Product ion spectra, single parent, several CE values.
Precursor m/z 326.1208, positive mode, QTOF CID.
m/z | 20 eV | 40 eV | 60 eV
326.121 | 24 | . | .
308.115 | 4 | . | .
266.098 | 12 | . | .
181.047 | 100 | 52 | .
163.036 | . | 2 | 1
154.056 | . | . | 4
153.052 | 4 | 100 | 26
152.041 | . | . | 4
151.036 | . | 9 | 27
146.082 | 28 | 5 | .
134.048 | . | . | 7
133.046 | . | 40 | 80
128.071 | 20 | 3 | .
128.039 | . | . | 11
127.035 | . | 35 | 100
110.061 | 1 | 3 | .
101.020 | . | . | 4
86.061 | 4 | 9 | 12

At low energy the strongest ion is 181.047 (C10H7F2O+), but at high energy 127.035 (C7H5F2+) outgrows it.
1. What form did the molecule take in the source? [M+H]+
2. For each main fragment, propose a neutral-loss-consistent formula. 266.098 C14H14F2NO2+; 181.047 C10H7F2O+; 153.052 C9H7F2+; 151.036 C9H5F2+; 146.082 C6H12NO3+; 128.071 C6H10NO2+; 127.035 C7H5F2+; 86.061 C4H8NO+
3. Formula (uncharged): C16H17F2NO4
4. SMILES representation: O=C(O)CC1CN(C(=O)C2CC2c2cc(F)ccc2F)CCO1
